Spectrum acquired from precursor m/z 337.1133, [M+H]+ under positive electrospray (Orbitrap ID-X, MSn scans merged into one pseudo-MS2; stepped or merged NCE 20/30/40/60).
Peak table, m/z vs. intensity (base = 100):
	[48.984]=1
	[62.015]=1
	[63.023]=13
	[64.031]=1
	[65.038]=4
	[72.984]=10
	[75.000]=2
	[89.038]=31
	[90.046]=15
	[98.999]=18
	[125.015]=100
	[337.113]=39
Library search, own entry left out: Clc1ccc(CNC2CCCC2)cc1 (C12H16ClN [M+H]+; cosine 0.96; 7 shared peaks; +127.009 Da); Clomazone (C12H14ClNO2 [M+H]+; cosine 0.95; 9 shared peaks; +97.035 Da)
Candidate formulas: C15H23ClFO3P (+0.9 ppm), C17H21ClN2OS (-0.9 ppm), C20H14F2N2O (-4.2 ppm); 36 CHNOPSFCl formulas within 5 ppm
Predicted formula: C17H21ClN2OS
Substructures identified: thioether; benzene ring; pyrimidine; aryl chloride
Putative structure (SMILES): CCCCCc1c(C)[nH]c(SCc2ccccc2Cl)nc1=O
